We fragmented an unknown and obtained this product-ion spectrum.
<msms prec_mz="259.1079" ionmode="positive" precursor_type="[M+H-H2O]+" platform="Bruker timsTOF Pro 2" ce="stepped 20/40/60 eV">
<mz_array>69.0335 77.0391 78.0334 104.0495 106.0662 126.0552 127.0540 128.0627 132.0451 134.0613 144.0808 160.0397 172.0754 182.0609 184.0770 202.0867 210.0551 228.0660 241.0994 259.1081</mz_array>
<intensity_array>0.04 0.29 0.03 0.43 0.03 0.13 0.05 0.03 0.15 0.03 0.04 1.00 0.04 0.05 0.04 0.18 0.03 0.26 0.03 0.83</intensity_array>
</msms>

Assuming [M+H-H2O]+, what neutral mass results? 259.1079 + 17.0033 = 276.1112 Da.
The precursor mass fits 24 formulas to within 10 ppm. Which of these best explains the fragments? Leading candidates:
C14H16N2O4 +0.7 ppm, 99%
C9H19F3N2O2S -2.7 ppm, 57%
C9H17ClN6O2 +3.8 ppm, 88%
C8H17N6O3P +4.4 ppm, 100%
Equal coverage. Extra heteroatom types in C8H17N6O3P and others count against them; C14H16N2O4 stands (+0.7 ppm, RDBE 8).
The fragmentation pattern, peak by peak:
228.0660 C13H10NO3+, loss of methylamine (CH5N)
202.0867 C12H12NO2+, loss of C2H3NO
160.0397 C9H6NO2+, loss of C5H9NO
104.0495 C7H6N+, loss of C7H9NO3
77.0391 C6H5+, loss of C8H10N2O3; phenyl
The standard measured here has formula C14H16N2O4 and structure CNC(=O)C1(C(=O)Nc2cc(C(=O)O)ccc2C)CC1.
